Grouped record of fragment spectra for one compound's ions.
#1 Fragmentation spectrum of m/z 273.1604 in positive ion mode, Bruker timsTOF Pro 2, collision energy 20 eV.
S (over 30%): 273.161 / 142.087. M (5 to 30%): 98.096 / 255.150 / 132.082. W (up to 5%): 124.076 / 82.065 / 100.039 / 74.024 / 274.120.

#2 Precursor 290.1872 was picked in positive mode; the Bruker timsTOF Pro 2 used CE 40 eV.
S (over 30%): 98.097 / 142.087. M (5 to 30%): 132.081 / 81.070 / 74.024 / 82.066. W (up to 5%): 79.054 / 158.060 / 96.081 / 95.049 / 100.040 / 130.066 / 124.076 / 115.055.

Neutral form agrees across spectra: 289.1797 from 273.1604 as [M+H-NH3]+, 289.1799 from 290.1872 as [M+H]+.
- MolecularFormula: C16H23N3O2
- Major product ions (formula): from the [M+H]+ precursor, 142.087 C7H12NO2+; 132.081 C9H10N+; 98.097 C6H12N+; 82.066 C5H8N+; 81.070 C6H9+
- Which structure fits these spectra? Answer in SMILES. C1(N)c2ccccc2CC1NC(=O)N1CCC(C)(O)CC1
- Identity: N-[(1R,2R)-1-amino-2,3-dihydro-1H-inden-2-yl]-4-hydroxy-4-methylpiperidine-1-carboxamide
